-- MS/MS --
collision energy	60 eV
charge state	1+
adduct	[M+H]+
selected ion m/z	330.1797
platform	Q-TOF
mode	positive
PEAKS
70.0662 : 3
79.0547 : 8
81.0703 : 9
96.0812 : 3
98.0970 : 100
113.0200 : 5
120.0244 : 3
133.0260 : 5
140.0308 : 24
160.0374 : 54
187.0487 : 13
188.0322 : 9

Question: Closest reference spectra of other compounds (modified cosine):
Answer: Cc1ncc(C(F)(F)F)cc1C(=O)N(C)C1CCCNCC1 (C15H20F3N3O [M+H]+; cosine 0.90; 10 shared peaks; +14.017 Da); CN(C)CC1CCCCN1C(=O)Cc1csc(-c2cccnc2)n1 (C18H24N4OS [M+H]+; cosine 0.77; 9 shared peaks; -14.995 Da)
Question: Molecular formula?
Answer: C16H22F3N3O
Question: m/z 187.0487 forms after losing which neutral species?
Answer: C8H17NO
Question: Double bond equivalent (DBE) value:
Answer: 6
Question: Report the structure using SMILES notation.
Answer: CCN(C(=O)c1cc(C(F)(F)F)cnc1C)C1CCCNCC1
